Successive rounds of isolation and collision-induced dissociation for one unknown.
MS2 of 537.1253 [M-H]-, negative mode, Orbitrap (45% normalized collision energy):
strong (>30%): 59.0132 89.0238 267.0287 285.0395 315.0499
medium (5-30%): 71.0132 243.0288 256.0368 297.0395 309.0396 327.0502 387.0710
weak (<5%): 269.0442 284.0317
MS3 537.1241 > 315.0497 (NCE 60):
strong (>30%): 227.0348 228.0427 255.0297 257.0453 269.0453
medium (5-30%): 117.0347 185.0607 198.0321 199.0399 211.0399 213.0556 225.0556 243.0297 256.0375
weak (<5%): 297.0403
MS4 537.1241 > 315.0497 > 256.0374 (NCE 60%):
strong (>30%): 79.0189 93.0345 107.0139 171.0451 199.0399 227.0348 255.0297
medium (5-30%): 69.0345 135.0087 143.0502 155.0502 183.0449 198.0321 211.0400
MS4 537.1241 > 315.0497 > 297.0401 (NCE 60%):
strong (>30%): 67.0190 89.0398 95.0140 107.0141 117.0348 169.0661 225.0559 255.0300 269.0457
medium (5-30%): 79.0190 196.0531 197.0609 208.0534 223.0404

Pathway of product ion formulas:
C24H25O14- -(C8H14O7)-> C16H11O7- -(C2H3O2)-> C14H8O5-
C24H25O14- -(C8H14O7)-> C16H11O7- -(H2O)-> C16H9O6-
1. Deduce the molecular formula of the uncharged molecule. C24H26O14
2. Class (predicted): Benzopyrans
3. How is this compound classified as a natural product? Shikimates and Phenylpropanoids / Xanthones / Plant xanthones
4. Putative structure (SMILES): O=c1c2cc(O)ccc2oc2cc(O)c(C3OC(CO)C(O)C(O)C3OC3OCC(O)(CO)C3O)c(O)c12
5. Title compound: Sibiricaxanthone B
6. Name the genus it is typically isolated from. Polygala
